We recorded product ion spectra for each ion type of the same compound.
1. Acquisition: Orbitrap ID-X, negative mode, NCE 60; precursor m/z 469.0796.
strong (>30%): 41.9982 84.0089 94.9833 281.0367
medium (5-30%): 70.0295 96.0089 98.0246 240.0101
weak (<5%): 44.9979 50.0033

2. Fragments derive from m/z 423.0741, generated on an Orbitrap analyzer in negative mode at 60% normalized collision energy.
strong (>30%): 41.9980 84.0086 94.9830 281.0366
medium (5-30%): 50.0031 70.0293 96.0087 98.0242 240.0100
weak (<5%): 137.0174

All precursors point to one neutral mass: 424.0814 from 469.0796 as [M+HCOO]-; 424.0814 from 423.0741 as [M-H]-.
- State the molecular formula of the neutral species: C18H15F3N4O3S
- Major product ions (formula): from the [M+HCOO]- precursor, 281.0367 C13H8F3N2S-; 98.0246 C4H4NO2-; 96.0089 C4H2NO2-; 84.0089 C3H2NO2-; 41.9982 CNO-
- Write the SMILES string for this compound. Cc1nn(-c2cccc(C(F)(F)F)c2)c2sc(C(=O)NCC3CNC(=O)O3)cc12
